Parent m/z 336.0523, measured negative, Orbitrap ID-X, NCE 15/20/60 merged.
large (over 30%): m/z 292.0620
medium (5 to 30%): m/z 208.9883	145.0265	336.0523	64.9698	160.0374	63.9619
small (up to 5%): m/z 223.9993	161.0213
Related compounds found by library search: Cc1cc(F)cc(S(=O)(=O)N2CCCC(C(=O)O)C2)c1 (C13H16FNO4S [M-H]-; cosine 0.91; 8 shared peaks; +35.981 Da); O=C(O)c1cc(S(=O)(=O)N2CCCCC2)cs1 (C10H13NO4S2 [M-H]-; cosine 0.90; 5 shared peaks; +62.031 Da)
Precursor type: [M-H]-
Neutral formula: C13H14F3NO4S
Q: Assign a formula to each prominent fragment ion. 292.0620 C12H13F3NO2S-; 145.0265 C7H4F3-; 64.9698 HO2S-; 63.9619 O2S-
Structure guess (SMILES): O=C(O)CC1CCCN1S(=O)(=O)c1cccc(C(F)(F)F)c1
